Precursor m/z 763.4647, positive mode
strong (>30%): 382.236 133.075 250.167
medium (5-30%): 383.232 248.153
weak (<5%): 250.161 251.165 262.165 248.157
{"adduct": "[2M+H]+", "formula": "C20H27N7O", "fragments": "382.236 C20H28N7O+, 250.167 C12H20N5O+, 133.075 C8H9N2+", "groups": "amide; secondary amine; nitrile; pyrrolidine; pyrimidine", "smiles": "CNC(=O)c1nc(C)c(C)c(N2CCC(NCc3cc(C#N)n(C)c3C)C2)n1", "instrument": "Bruker timsTOF Pro 2", "collision_energy": "40 eV", "ccs": "273.2"}
